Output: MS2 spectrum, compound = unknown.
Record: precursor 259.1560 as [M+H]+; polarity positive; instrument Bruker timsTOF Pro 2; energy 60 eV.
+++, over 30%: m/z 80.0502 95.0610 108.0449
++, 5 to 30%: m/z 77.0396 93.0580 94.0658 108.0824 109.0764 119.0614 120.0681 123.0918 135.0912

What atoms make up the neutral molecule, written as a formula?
C14H18N4O
What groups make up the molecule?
phenol, tertiary amine, pyridine, pyrrolidine, pyrazole
Q: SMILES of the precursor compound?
Cn1cc(C2CCN(Cc3ncccc3O)C2)cn1
